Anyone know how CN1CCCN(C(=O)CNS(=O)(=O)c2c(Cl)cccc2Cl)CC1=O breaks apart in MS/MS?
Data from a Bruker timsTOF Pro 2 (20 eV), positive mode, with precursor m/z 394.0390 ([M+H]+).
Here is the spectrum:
[99.0917, 46] C5H11N2+
[101.1078, 45] C5H13N2+
[128.1179, 58] C6H14N3+
[129.1026, 442] C6H13N2O+
[140.1183, 89] C7H14N3+
[156.1135, 55] C7H14N3O+
[168.1139, 52] C8H14N3O+
[184.1085, 999] C8H14N3O2+
[248.0699, 86] C8H14N3O4S+
[366.0450, 97] C13H18Cl2N3O3S+
[394.0393, 731] C14H18Cl2N3O4S+
CCS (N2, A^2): 178.3
